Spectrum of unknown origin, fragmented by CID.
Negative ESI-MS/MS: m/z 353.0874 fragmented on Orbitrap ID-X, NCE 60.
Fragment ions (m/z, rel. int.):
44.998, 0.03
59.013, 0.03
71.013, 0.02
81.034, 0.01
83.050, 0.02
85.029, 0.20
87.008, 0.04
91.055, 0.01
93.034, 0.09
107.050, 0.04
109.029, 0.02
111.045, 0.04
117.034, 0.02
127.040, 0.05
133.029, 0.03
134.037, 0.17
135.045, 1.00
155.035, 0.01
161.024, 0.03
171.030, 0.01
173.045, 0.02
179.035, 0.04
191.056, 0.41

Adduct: [M-H]-
Formula: C16H18O9
Smiles: O=C(C=Cc1ccc(O)c(O)c1)OC1CC(O)(C(=O)O)CC(O)C1O
Reported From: Malus pumila, Malus domestica, Hypericum perforatum, among others
